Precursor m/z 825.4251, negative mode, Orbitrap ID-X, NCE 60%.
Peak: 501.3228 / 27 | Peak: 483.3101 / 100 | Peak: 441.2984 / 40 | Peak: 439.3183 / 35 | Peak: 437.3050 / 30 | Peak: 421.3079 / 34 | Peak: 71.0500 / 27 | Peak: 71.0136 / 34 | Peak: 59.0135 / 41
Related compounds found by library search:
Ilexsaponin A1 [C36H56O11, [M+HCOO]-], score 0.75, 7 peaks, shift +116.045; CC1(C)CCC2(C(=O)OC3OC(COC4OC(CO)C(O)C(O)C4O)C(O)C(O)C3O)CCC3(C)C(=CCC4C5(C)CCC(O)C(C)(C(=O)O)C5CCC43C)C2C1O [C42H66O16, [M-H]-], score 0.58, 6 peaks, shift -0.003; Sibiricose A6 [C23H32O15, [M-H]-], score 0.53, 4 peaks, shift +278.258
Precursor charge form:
[M-H]-
Which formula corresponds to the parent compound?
C42H66O16
Molecular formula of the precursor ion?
C42H65O16-
Rings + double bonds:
10
Which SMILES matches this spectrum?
CC1CCC2(C(=O)OC3OC(COC4OC(CO)C(O)C(O)C4O)C(O)C(O)C3O)CCC3(C)C(=CCC4C5(C)CCC(O)C(C)(C(=O)O)C5CCC43C)C2C1(C)O
